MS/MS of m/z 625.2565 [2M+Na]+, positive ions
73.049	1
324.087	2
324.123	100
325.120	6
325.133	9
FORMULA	C15H16FN5O
RDBE	10
GROUPS	aniline nitrogen, nitrile, benzene ring, morpholine, aryl fluoride
SMILES	CCn1cnnc1C1CN(c2cccc(F)c2C#N)CCO1
INSTRUMENT	Bruker timsTOF Pro 2
COLLISION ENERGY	40 eV
CCS	239.5
